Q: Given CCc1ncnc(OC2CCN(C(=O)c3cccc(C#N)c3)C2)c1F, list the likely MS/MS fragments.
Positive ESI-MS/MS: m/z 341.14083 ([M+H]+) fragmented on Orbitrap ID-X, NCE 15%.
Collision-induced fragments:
| M/Z | Abundance |
| ---: | ---: |
| 130.02873 | 201 |
| 143.06146 | 1000 |
| 199.08671 | 678 |
| 341.14078 | 214 |
